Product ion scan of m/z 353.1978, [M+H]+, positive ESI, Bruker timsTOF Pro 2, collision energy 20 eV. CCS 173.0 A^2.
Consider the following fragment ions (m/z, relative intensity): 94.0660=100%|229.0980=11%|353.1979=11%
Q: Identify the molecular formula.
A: C20H24N4O2
Q: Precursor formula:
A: C20H25N4O2+
Q: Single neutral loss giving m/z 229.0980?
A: C7H12N2
Q: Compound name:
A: 1-(1,3-benzoxazol-2-yl)-N-methyl-N-[(1-methyl-1H-pyrrol-2-yl)methyl]piperidine-4-carboxamide
Q: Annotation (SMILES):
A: CN(Cc1cccn1C)C(=O)C1CCN(c2nc3ccccc3o2)CC1
